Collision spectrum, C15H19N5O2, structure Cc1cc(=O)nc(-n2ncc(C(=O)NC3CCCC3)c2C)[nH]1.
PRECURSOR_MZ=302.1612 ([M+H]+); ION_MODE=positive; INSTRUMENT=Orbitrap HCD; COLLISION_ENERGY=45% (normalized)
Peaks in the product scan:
109.039: 100, 217.072: 47, 126.066: 46
234.098: 35, 194.128: 17, 175.061: 13
302.161: 12, 191.092: 9, 83.060: 9
69.069: 8, 69.008: 7, 150.066: 3
134.034: 3, 189.077: 2, 68.013: 2
